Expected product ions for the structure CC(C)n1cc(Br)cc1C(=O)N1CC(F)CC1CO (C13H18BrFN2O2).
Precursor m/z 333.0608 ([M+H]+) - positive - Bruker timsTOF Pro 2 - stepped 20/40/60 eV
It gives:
- Intense: 102.072; 143.945; 171.940; 213.987
- Moderate: 120.083; 333.061
- Faint: 82.065; 92.934; 116.934
